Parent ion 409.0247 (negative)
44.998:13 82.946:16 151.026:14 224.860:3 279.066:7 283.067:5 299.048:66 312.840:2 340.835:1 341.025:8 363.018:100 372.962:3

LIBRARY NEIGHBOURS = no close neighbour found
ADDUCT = [M+HCOO]-
FORMULA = C12H20Cl4N2O2
FRAGMENTS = 363.018 C12H19Cl4N2O2-; 299.048 C11H18Cl3N2O-; 279.066 C11H17Cl2N2O2-; 82.946 CHCl2-
NEUTRAL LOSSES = CH2O2 (formic acid from the adduct) to 363.018
RDBE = 2
CLASS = Carboxylic acid derivatives
SMILES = O=C(NCCCCCCCCNC(=O)C(Cl)Cl)C(Cl)Cl
INSTRUMENT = Orbitrap ID-X, MSn scans merged into one pseudo-MS2
COLLISION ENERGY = stepped or merged NCE 15/20/40/60
